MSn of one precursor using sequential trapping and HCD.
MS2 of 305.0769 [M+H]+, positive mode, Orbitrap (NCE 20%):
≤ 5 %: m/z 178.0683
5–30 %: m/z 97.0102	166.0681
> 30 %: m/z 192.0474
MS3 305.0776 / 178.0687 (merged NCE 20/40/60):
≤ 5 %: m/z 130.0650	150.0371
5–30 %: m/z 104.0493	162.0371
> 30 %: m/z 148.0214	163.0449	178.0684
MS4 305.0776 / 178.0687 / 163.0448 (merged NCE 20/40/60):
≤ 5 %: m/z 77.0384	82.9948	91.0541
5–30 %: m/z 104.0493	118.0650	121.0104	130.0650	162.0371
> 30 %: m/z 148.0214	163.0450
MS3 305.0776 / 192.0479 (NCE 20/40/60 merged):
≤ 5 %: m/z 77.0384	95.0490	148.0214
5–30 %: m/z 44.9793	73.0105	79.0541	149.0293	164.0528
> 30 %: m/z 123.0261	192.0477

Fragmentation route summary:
C15H17N2OS2+, minus C5H7NS gives C10H10NOS+
formula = C15H16N2OS2
smiles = CCc1cc2c(cc(C(=O)NCc3cccs3)n2C)s1
name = 2-ETHYL-4-METHYL-N-[(THIOPHEN-2-YL)METHYL]-4H-THIENO[3,2-B]PYRROLE-5-CARBOXAMIDE
